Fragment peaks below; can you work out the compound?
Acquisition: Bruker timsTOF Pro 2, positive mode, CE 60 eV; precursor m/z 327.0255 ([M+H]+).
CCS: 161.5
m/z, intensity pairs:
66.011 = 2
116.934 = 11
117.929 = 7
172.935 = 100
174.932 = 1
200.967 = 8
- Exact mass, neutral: 326.0179
- What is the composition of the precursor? C12H13BrFN4O+
- Major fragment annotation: 200.967 C6H6BrN2O+; 172.935 C4H2BrN2O+
- What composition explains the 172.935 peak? C4H2BrN2O+
- If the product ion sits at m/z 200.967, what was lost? C6H7FN2
- Based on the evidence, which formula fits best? C12H12BrFN4O
- Degree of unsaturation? 8
- functional_groups: amide; pyridine; pyrazole; aryl fluoride; aryl bromide
- What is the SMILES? CCn1cc(Br)c(C(=O)N(C)c2ncccc2F)n1
